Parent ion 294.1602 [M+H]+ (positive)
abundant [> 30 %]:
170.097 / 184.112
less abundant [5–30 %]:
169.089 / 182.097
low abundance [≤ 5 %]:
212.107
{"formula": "C18H19N3O", "precursor_ion": "C18H20N3O+", "class": "Organoheterocyclic compounds > Indoles and derivatives > Carbazoles", "groups": "ketone, benzene ring, indole, imidazole", "name": "ondansetron", "smiles": "Cc1nccn1CC1CCc2c(c3ccccc3n2C)C1=O", "instrument": "Orbitrap ID-X", "collision_energy": "NCE 45%"}
